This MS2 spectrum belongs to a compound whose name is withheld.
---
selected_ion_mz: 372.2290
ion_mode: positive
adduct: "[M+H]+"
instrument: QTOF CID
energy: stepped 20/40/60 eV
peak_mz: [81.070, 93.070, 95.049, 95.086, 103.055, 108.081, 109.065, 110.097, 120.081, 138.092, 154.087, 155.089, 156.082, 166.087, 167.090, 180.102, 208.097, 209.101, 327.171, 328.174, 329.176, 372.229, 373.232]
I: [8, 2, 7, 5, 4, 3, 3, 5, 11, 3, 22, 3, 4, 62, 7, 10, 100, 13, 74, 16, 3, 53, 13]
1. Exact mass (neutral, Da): 371.2209
2. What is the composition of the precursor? C21H30N3O3+
3. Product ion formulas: 327.171 C19H23N2O3+, 208.097 C11H14NO3+, 166.087 C9H12NO2+, 154.087 C8H12NO2+, 120.081 C8H10N+
4. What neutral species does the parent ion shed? C2H7N (dimethylamine or ethylamine) to 327.171
5. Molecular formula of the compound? C21H29N3O3
6. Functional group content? amide, imide, tertiary amine, benzene ring
7. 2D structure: CN(C)C(CNC(=O)CCN1C(=O)C2CCCCC2C1=O)c1ccccc1
